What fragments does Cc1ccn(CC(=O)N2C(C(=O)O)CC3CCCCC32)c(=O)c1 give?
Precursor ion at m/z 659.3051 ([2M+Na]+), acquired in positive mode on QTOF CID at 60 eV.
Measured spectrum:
idx|m/z|相対強度
1|150.0570|2
2|172.0371|66
3|190.0488|44
4|191.0470|2
5|192.0999|19
6|341.1479|100
Collision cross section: 240.8
